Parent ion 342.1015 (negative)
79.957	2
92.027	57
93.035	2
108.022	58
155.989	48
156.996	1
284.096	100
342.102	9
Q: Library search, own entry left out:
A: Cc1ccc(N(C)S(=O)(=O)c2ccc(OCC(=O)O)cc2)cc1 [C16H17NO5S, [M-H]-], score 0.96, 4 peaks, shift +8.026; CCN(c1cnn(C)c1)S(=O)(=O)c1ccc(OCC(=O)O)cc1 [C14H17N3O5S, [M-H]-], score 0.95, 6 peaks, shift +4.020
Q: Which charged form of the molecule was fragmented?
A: [M-H]-
Q: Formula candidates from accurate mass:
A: C18H18ClN3O2 (+0.1 ppm), C15H21NO6S (-0.5 ppm), C10H22ClN5O4S (+2.0 ppm), C13H18ClF4N3O (+3.9 ppm); 31 CHNOPSFCl formulas within 5 ppm
Q: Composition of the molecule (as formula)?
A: C15H21NO6S
Q: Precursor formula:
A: C15H20NO6S-
Q: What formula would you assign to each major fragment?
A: 284.096 C13H18NO4S-, 155.989 C6H4O3S-, 92.027 C6H4O-
Q: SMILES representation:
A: CN(CC1CCOCC1)S(=O)(=O)c1ccc(OCC(=O)O)cc1
Q: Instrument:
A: Orbitrap ID-X, MSn scans merged into one pseudo-MS2
Q: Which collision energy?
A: stepped or merged NCE 15/20/40/60
